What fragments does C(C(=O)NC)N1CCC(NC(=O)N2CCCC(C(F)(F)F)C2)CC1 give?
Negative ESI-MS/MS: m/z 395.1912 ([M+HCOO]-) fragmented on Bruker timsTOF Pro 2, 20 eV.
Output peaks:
**>30%** 329.1789 [C15H23F2N4O2-] / 349.1845 [C15H24F3N4O2-]
**5-30%** 196.1100 / 395.1913
**<5%** 309.1708
Ion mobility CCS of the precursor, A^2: 192.8
